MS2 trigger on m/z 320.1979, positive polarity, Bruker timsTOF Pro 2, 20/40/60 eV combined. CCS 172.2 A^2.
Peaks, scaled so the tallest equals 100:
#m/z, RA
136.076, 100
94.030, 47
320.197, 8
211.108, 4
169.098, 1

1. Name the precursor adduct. [M+H]+
2. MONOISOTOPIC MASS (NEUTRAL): 319.1896
3. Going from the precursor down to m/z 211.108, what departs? C7H11N
4. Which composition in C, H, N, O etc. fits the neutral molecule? C17H25N3O3
5. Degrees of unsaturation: 7
6. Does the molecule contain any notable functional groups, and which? amide, piperidine, morpholine
7. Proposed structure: CC(=O)N1CCOC2CCN(C(=O)c3cccn3C(C)C)CC21
